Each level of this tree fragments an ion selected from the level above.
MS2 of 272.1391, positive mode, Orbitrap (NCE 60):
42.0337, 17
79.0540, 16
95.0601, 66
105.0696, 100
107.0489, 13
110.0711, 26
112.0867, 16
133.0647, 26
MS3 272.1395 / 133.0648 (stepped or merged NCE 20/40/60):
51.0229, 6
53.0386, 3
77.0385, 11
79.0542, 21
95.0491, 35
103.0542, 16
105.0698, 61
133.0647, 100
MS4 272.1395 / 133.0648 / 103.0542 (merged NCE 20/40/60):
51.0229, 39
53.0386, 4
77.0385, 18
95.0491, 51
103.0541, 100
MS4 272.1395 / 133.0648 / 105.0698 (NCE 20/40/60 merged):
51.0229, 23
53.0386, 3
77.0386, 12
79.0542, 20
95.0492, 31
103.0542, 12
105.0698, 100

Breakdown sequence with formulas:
C15H18N3O2+, minus C6H9N3O gives C9H9O+, minus CH2O gives C8H7+
C15H18N3O2+, minus C6H9N3O gives C9H9O+, minus CO gives C8H9+
Q: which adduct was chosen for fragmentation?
[M+H]+
Formula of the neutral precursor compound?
C15H17N3O2
Resolved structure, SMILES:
Cc1n[nH]c(C)c1NC(=O)C1COc2ccccc2C1
